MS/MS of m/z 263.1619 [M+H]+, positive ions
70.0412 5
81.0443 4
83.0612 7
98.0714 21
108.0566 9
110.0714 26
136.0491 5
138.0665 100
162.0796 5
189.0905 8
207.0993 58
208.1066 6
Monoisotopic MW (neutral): 262.1542. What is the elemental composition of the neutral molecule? C12H18N6O. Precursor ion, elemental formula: C12H19N6O+. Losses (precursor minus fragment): C4H8 (butene) to 207.0993. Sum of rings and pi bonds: 7. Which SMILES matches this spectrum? Cc1cc(NC(=O)Cn2cncn2)n(C(C)(C)C)n1. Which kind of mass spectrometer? Bruker timsTOF Pro 2. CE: stepped 20/40/60 eV. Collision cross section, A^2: 160.2.
